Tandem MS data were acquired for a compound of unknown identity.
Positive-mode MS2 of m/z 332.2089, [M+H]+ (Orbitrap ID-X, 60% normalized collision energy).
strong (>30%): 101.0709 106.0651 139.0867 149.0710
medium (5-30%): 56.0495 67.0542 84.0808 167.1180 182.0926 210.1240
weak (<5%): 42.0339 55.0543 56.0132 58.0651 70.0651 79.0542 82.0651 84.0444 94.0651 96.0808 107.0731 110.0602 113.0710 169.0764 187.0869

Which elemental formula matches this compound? C17H25N5O2. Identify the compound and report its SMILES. Cc1ncccc1CNC(=O)N1CCC(N2CCCNC2=O)CC1.
